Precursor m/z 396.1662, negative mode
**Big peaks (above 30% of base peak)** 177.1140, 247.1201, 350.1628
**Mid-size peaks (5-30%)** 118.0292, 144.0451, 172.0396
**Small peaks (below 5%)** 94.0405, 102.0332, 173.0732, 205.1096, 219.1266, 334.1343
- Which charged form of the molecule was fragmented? [M+HCOO]-
- State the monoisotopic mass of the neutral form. 351.1695
- Which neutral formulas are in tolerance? C16H25ClF3N3 (-2.6 ppm), C19H21N5O2 (-4.4 ppm), C11H25ClF3N5O2 (+8.9 ppm), C17H26N3O3P (-9.1 ppm); 39 CHNOPSFCl formulas within 10 ppm
- Molecular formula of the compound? C19H21N5O2
- Calc. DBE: 12
- Which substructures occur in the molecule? amide, nitrile, benzene ring, piperidine
- Give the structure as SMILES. CC(Oc1ccccc1C#N)C(=O)N1CCC(Nc2cccnn2)CC1
- Instrument: Bruker timsTOF Pro 2
- Which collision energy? 20 eV
- CCS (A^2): 197.0
